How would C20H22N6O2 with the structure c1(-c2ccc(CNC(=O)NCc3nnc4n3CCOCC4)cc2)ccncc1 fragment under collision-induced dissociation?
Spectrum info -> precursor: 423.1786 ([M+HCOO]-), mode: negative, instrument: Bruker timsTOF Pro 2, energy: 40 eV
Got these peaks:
95.049:12 96.057:4[C4H6N3-] 137.083:100[C6H9N4-] 167.094:87[C7H11N4O-] 226.099:38[C13H12N3O-]
